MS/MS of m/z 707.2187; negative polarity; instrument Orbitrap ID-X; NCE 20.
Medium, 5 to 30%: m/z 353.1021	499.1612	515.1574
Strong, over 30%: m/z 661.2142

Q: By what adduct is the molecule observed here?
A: [M+HCOO]-
Q: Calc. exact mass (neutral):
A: 662.2211
Q: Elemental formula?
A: C32H38O15
Q: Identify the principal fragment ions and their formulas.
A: 661.2142 C32H37O15-; 515.1574 C26H27O11-; 499.1612 C26H27O10-; 353.1021 C20H17O6-
Q: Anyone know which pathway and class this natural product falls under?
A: Shikimates and Phenylpropanoids; Flavonoids; Flavonols
Q: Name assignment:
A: Epimedoside A
Q: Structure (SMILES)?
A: CC(C)=CCc1c(OC2OC(CO)C(O)C(O)C2O)cc(O)c2c(=O)c(OC3OC(C)C(O)C(O)C3O)c(-c3ccc(O)cc3)oc12
Q: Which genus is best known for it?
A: Epimedium
